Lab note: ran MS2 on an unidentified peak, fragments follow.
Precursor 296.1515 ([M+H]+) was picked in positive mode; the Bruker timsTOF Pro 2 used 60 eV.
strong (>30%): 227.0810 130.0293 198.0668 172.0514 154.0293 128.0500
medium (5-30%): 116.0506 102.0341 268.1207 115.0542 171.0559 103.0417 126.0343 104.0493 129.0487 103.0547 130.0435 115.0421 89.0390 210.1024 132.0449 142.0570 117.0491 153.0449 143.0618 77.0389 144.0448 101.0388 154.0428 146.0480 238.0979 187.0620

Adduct [M+H]+ -> M = 296.1515 - 1.0073 = 295.1442 Da
Note: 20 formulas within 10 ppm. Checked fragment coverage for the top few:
C13H18FN5O2 -0.8 ppm, 49%
C8H19ClFN9 +2.1 ppm, 58%
C16H17N5O +3.1 ppm, 91%
C8H21N7O3S +5.3 ppm, 64%
Looks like C16H17N5O is the answer: fragments fit, +3.1 ppm, RDBE 11.
Identify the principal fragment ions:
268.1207 C14H14N5O+, loss of ethylene (C2H4)
227.0810 C11H9N5O+, loss of C5H9
171.0559 C10H7N2O+, loss of C6H11N3
154.0293 C10H4NO+, loss of C6H14N4
153.0449 C10H5N2+, loss of C6H13N3O
144.0448 C9H6NO+, loss of C7H12N4
143.0618 C9H7N2+, loss of C7H11N3O
130.0293 C8H4NO+, loss of C8H14N4
77.0389 C6H5+, loss of C10H13N5O; phenyl
Observed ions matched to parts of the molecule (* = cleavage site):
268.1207 *n1nc(-c2nnc3n2CCCC3)c2ccccc2c1=O
171.0559 *c1nn(CC)c(=O)c2ccccc12
The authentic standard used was 2-ethyl-4-{5H,6H,7H,8H-[1,2,4]triazolo[4,3-a]pyridin-3-yl}-1,2-dihydrophthalazin-1-one, C16H17N5O, SMILES CCn1nc(-c2nnc3n2CCCC3)c2ccccc2c1=O.
